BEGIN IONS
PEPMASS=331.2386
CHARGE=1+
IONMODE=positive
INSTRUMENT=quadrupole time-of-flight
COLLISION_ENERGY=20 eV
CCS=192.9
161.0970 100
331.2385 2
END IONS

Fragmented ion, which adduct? [M+H]+
What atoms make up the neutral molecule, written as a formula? C20H30N2O2
Which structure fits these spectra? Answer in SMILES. CCCC(=O)NC1CCCN(Cc2ccc3c(c2)CC(C)(C)O3)C1
